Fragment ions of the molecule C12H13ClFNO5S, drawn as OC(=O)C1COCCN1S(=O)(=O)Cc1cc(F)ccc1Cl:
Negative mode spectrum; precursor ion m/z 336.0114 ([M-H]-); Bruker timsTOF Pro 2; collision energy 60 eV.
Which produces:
- BIG PEAKS, >30%: 130.051; 141.999; 143.006
- MID-SIZE PEAKS, 5-30%: 63.965; 78.987; 79.958
- SMALL PEAKS, <5%: 160.052; 170.998; 205.967
Collision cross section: 166.7
